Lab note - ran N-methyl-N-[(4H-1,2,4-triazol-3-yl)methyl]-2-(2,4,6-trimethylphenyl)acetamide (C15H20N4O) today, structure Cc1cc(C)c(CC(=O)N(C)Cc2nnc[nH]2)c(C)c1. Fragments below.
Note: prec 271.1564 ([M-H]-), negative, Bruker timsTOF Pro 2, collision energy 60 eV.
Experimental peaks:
68.0259 ... 7; 81.0337 ... 100; 109.0530 ... 5; 111.0676 ... 26
